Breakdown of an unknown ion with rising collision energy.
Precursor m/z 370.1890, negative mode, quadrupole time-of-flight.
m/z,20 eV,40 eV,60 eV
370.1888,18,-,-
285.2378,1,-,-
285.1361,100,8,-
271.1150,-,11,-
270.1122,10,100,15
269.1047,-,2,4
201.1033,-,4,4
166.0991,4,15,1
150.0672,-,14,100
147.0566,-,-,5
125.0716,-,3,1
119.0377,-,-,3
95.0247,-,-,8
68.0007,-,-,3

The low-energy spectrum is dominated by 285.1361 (C15H17N4O2-), the high-energy spectrum by 150.0672 (C7H8N3O-).
1. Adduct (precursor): [M-H]-
2. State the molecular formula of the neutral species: C19H25N5O3
3. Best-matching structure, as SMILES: Cc1noc(C2CCN(C(=O)c3ccc(NC(=O)NC(C)C)cc3)CC2)n1
